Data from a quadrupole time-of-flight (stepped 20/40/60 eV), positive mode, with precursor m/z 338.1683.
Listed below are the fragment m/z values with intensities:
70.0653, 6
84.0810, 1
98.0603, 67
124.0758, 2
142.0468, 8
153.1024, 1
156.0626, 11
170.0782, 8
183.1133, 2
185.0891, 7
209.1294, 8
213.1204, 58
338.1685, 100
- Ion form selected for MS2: [M+H]+
- Neutral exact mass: 337.1602
- What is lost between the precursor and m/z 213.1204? C6H7NO2
- Which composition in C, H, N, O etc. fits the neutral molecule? C17H21F2N3O2
- Calc. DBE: 8
- Putative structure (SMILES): O=C1CCCC(C(=O)N2CCCN(c3cccc(F)c3F)CC2)N1
